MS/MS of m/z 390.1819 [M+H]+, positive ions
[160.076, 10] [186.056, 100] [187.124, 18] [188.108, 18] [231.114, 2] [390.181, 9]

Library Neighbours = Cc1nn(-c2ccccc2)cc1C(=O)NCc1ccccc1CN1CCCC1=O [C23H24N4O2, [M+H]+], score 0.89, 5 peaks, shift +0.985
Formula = C23H23N3O3
Fragments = 188.108 C12H14NO+, 187.124 C12H15N2+, 186.056 C11H8NO2+
Rdbe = 14
Smiles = c12ccccc1c(C(=O)NC(CN1CCCC1=O)c1ccccc1)cn(C)c2=O
Instrument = Bruker timsTOF Pro 2
Collision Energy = 20 eV
Ccs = 195.8
